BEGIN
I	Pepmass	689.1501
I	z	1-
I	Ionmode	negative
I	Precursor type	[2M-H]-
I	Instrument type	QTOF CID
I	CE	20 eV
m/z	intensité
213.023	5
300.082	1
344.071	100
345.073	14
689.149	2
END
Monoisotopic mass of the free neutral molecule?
345.0783
Based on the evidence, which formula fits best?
C16H15N3O4S
Deduce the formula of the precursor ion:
C32H29N6O8S2-
Predicted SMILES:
Cc1cc(S(=O)(=O)NCc2ccc(C#N)cn2)cc(C(=O)O)c1C
